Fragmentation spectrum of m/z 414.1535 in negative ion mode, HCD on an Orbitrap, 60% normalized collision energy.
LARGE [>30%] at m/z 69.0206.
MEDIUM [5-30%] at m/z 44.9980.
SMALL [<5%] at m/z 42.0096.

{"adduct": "[M+HCOO]-", "candidate_formulas": "C10H24F4N5O3P (0.0 ppm), C14H28FN3O3S2 (-0.9 ppm), C17H19N7O3 (+1.0 ppm), C13H24FN3O8 (+1.5 ppm), C11H25Cl2N9O (-1.7 ppm); 36 CHNOPSFCl formulas within 5 ppm", "formula": "C17H19N7O3", "precursor_ion": "C18H20N7O5-", "fragments": "69.0206 CHN4-", "smiles": "CC12CCC(=O)N1c1ccccc1C(=O)N2CC(=O)NCCn1ncnn1"}
